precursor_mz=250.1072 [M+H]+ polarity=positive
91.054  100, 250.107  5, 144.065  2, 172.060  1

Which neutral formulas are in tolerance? C11H17F2NOS (+0.1 ppm), C13H15NO4 (-0.7 ppm), C7H16N5O3P (+3.4 ppm); 6 CHNOPSFCl formulas within 5 ppm. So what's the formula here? C13H15NO4. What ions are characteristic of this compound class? 91.054 = benzyl/tropylium. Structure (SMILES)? CC1OCC(=O)N(Cc2ccccc2)C1C(=O)O. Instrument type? Orbitrap ID-X. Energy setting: NCE 20.
